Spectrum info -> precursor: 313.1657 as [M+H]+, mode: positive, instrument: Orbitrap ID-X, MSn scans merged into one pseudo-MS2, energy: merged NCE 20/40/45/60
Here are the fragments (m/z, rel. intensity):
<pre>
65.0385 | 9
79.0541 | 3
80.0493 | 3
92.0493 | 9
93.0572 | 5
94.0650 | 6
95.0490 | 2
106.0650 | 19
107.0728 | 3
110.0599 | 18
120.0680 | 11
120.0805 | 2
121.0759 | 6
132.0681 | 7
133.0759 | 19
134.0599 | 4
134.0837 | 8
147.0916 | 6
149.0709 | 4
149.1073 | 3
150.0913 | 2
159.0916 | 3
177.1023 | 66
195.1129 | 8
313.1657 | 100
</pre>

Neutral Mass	312.1586
Candidate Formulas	C17H20N4O2 (-0.6 ppm), C8H22FN8O2P (-1.0 ppm), C9H22ClFN8O (-1.6 ppm), C14H21FN4O3 (-4.3 ppm); 17 CHNOPSFCl formulas within 5 ppm
Formula	C17H20N4O2
Precursor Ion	C17H21N4O2+
Groups	amide, pyridine, morpholine
Smiles	Cc1cccc(C(=O)NCc2cccc(N3CCOCC3)n2)n1
